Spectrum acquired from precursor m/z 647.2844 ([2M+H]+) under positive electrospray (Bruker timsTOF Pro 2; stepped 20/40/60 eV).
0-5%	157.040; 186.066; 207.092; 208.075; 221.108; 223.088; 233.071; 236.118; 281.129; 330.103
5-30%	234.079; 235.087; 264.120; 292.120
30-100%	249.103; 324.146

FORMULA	C17H17N5O2
FRAGMENTS	324.146 C17H18N5O2+, 292.120 C16H14N5O+
SMILES	COC(C(=O)Nc1cccc(-c2nnnn2C)c1)c1ccccc1
